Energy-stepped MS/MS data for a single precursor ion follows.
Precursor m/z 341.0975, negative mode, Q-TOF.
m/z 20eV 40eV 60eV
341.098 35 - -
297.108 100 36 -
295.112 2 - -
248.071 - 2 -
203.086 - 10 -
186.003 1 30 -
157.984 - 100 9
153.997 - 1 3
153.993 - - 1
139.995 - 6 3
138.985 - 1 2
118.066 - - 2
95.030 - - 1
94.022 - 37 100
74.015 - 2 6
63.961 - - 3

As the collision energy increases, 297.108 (C14H18FN2O2S-) gives way to 94.022 (C6H3F-) as the dominant ion.
What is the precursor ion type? [M-H]-
Major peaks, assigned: 297.108 C14H18FN2O2S-; 186.003 C7H5FNO2S-; 157.984 C6H3FO2S-; 94.022 C6H3F-
Which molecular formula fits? C15H19FN2O4S
SMILES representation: CN1CCC2(CC1)CCN2S(=O)(=O)c1ccc(C(=O)O)cc1F
